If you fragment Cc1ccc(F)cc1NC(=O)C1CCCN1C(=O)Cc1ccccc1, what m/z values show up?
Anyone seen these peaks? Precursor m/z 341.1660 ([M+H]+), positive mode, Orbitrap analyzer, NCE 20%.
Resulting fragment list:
70.0650 100 C4H8N+
188.1071 84 C12H14NO+
216.1022 12 C13H14NO2+
